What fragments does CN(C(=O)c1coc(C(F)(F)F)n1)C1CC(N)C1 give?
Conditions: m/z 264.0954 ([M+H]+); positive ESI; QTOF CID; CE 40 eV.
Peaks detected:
# peak_mz|int (%)
70.066|3
84.082|6
108.006|24
136.001|10
163.996|100
177.028|8
182.007|5
215.044|3
